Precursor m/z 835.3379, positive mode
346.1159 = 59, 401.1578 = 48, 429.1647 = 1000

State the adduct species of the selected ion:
[2M+Na]+
Formula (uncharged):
C21H22N6O3
Molecular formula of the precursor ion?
C42H44N12NaO6+
Fragment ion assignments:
429.1647 C21H22N6NaO3+
MS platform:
Bruker timsTOF Pro 2
CE:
stepped 20/40/60 eV
Collision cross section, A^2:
275.5
